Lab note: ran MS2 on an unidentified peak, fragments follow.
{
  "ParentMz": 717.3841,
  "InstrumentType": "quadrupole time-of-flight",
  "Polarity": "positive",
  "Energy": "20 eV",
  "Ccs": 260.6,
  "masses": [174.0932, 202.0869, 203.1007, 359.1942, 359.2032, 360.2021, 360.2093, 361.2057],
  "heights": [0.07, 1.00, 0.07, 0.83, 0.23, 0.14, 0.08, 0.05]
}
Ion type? [2M+H]+. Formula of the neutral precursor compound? C20H26N2O4. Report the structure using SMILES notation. c1ccccc1C(=O)N1CCCC1C(=O)N1CCOC2(CCOCC2)C1.
